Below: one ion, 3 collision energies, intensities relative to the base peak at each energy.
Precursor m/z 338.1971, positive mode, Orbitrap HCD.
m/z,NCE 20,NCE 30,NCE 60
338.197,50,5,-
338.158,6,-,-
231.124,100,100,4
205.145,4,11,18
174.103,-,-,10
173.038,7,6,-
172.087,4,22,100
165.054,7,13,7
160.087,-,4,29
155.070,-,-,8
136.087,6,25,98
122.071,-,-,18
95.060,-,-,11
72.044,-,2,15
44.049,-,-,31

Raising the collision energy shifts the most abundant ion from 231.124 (C12H15N4O+) to 172.087 (C10H10N3+).
PRECURSOR_TYPE: [M+H]+. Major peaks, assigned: 231.124 C12H15N4O+, 205.145 C11H17N4+, 174.103 C10H12N3+, 172.087 C10H10N3+, 160.087 C9H10N3+, 136.087 C7H10N3+, 122.071 C6H8N3+, 95.060 C5H7N2+. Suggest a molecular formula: C19H23N5O. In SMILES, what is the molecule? n1c(C)ccnc1N1CC2CN(C(=O)Nc3ccccc3C)CC2C1.
